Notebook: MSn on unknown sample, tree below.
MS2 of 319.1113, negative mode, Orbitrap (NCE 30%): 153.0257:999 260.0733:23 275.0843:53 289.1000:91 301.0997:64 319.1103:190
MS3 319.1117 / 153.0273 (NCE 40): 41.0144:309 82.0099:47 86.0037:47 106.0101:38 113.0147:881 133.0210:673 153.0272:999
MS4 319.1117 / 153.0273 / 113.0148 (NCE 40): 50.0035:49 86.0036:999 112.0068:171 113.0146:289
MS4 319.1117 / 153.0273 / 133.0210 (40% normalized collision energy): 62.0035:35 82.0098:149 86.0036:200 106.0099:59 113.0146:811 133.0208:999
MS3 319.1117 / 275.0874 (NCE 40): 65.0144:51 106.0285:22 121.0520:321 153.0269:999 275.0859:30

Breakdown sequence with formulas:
C14H13F2N6O-, minus C2H4O gives C12H9F2N6-
Ion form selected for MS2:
[M-H]-
Neutral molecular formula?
C14H14F2N6O
SMILES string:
c1(NCCO)nc(Nc2ccc(F)c(F)c2)nc2c1cnn2C
